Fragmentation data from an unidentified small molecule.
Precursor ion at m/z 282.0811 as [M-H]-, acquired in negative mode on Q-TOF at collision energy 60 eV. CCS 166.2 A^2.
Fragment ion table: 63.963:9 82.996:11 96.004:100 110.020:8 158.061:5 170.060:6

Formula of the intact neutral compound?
C13H17NO4S
Candidate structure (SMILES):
CC(C(=O)N1CCOC(CC(=O)O)C1)c1cccs1
